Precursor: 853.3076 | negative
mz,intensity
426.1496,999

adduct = [2M-H]-
formula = C22H25N3O4S
fragments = 426.1496 C22H24N3O4S-
instrument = Bruker timsTOF Pro 2
collision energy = 20/40/60 eV combined
ccs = 287.5
